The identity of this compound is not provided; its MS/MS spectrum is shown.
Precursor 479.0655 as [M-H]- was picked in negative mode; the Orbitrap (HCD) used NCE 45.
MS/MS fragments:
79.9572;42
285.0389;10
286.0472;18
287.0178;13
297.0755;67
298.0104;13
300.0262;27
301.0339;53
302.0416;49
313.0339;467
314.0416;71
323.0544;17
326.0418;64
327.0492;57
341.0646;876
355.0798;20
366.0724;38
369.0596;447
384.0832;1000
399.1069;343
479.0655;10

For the [M-H]- case the neutral comes to 479.0655 + 1.0073 = 480.0728 Da.
Against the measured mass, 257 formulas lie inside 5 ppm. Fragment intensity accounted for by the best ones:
C21H20O11S +0.3 ppm, 100%
C23H17FN4O3S2 +0.3 ppm, 100%
C14H21Cl2F3N6O3S +0.6 ppm, 100%
C13H21F5O11S +0.6 ppm, 100%
Candidate C21H20O11S preferred (+0.3 ppm, RDBE 12); candidates such as C13H21F5O11S achieve the same coverage only with more heteroatom kinds.
Explaining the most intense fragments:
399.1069 C21H19O8-, loss of sulfur trioxide (O3S)
384.0832 C20H16O8-, loss of CH3O3S
369.0596 C19H13O8-, loss of C2H6O3S
366.0724 C20H14O7-, loss of CH5O4S
341.0646 C18H13O7-, loss of C3H6O4S
79.9572 O3S-, loss of C21H19O8; SO3 radical anion
Product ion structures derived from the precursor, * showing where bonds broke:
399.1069 *Oc1ccc2oc3c(OC)c4c(c(O)c3c(=O)c2c1OC)C1CCCC(C)(O4)O1
79.9572 *S(=O)(=O)O
Chemical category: Organoheterocyclic compounds > Benzopyrans > 1-benzopyrans
Structure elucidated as CC12CCCC(O1)c1c(c(OC)c3oc4ccc(OS(=O)(=O)O)c(OC)c4c(=O)c3c1O)O2; its formula is C21H20O11S.
